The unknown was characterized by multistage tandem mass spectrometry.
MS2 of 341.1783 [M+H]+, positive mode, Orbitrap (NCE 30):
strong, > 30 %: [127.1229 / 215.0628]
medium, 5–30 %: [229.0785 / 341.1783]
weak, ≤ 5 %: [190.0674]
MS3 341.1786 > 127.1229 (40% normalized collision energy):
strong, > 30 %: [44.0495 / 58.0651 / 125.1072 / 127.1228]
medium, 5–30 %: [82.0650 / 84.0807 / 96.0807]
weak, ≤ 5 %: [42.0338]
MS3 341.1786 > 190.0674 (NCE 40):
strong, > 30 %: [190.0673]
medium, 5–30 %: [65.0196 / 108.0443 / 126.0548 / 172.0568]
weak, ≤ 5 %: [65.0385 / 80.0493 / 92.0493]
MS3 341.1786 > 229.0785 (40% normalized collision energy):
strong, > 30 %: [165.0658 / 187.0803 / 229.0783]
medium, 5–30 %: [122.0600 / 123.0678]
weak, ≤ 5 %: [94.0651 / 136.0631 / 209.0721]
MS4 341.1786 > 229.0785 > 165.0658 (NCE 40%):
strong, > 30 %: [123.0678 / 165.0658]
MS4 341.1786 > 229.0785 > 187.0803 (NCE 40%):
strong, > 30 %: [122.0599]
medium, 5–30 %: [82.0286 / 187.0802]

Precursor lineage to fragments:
C16H23F2N4O2+ -(C9H8F2N2O2)-> C7H15N2+
C16H23F2N4O2+ -(C6H12N2)-> C10H11F2N2O2+ -(C2H2F2)-> C8H9N2O2+
C16H23F2N4O2+ -(C6H12N2)-> C10H11F2N2O2+ -(CNO)-> C9H11F2NO+
FORMULA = C16H22F2N4O2
SMILES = CN1CC2CN(C(=O)NCc3cc(OCC(F)F)ccn3)CC2C1
